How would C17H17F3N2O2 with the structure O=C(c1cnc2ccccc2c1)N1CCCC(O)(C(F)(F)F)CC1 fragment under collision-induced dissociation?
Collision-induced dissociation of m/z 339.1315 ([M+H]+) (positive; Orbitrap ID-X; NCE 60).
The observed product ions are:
mz <- c(103.0540, 128.0494, 130.0651, 146.0600, 158.0600)
intensity <- c(0.02, 0.08, 0.41, 0.33, 1.00)
annotation <- c(NA, "C9H6N+", "C9H8N+", NA, "C10H8NO+")
